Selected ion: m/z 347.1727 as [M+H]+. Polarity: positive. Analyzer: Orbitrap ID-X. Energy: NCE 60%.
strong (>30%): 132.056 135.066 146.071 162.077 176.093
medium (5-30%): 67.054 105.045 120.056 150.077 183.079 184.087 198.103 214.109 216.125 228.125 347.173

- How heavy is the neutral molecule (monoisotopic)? 346.1654
- Annotated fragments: 176.093 C8H10N5+, 162.077 C7H8N5+, 135.066 C6H7N4+
- Looking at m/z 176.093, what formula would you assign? C8H10N5+
- The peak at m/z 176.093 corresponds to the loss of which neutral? C10H9N3
- what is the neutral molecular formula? C18H18N8
- Propose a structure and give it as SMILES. Cn1cnc2c(N3CC4CN(c5ncccc5C#N)CC4C3)ncnc21
